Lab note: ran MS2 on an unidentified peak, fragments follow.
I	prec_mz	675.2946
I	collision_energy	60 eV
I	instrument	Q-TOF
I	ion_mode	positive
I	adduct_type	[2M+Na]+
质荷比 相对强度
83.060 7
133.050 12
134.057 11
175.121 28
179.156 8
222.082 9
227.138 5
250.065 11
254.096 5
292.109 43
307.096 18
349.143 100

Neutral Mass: 326.1525
Precursor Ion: C26H44N12NaO4S2+
Fragments: 175.121 C9H16N2Na+
Formula: C13H22N6O2S
Rdbe: 6
Groups: sulfone, imidazole
Smiles: C(C)(c1nnnn1C)S(=O)(=O)c1ncc(C(C)C)n1C(C)C
